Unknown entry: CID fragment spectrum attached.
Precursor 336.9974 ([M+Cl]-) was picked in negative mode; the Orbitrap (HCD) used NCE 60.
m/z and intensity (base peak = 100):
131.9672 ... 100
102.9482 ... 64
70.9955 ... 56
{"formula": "C15H11ClN2OS", "smiles": "Cc1nc(Cl)sc1C(=O)Nc1ccc2ccccc2c1"}
